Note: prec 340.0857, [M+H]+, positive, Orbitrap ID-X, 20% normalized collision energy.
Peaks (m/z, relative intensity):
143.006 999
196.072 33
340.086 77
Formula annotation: C15H15ClFN3O3. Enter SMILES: CCCN(Cc1c(F)cccc1Cl)C(=O)c1cc(C(=O)O)[nH]n1.
